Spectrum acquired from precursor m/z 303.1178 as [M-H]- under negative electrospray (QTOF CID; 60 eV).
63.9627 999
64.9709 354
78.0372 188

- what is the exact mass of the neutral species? 304.1245
- Empirical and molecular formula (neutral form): C16H20N2O2S
- What's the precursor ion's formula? C16H19N2O2S-
- Deduced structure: Cc1cc(C)c(C)c(S(=O)(=O)NCc2cccnc2)c1C
